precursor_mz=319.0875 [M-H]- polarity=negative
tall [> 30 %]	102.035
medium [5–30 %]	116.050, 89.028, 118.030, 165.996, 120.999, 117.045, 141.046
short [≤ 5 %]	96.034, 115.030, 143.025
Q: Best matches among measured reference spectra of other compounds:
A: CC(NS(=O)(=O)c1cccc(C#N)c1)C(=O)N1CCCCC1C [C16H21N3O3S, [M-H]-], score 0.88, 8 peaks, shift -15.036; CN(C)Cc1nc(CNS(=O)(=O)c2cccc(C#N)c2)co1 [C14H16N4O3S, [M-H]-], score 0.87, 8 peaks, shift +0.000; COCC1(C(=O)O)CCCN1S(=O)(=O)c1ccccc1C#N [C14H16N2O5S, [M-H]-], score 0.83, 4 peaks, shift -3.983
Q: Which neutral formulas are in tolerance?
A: C7H22ClN6O2PS (-1.0 ppm), C14H16N4O3S (+1.5 ppm), C21H17ClO (-6.3 ppm), C15H17N2O4P (+6.8 ppm), C7H16F3N6O3P (-8.1 ppm); 74 CHNOPSFCl formulas within 10 ppm
Q: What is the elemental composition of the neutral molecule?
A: C14H16N4O3S
Q: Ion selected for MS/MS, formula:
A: C14H15N4O3S-
Q: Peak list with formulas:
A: 165.996 C7H4NO2S-, 102.035 C7H4N-, 96.034 C4H4N2O-, 89.028 C6H3N-
Q: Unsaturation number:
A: 9
Q: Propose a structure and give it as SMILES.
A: COc1cn(C)nc1C(C)NS(=O)(=O)c1cccc(C#N)c1
Q: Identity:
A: 3-cyano-N-[1-(4-methoxy-1-methyl-1H-pyrazol-3-yl)ethyl]benzene-1-sulfonamide
Q: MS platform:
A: Bruker timsTOF Pro 2
Q: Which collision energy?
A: 60 eV
Q: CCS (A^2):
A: 169.0
